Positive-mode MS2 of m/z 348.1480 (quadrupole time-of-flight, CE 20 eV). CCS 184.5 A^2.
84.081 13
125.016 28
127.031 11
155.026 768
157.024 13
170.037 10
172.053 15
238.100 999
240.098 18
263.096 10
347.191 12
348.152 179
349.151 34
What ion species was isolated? [M+H]+
Which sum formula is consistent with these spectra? C18H22ClN3O2
Precursor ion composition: C18H23ClN3O2+
Which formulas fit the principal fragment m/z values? 238.100 C13H17ClNO+, 155.026 C8H8ClO+
Write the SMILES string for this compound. COc1ccc(Cl)cc1CNC1(c2noc(C3CC3)n2)CCCC1
